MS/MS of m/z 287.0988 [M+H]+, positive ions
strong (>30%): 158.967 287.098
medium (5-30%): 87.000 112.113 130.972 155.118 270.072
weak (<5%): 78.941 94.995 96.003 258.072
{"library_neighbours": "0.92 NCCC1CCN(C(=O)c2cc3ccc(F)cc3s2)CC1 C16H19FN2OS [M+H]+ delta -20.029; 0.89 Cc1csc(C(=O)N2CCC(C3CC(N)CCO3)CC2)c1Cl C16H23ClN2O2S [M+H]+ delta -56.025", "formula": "C13H19ClN2OS", "neutral_losses": "H3N (ammonia) to 270.072", "rdbe": "5", "groups": "amide; primary amine; piperidine; thiophene; aryl chloride", "smiles": "Cc1csc(C(=O)N2CCCC(CCN)C2)c1Cl", "instrument": "Bruker timsTOF Pro 2", "collision_energy": "stepped 20/40/60 eV", "ccs": "165.6"}
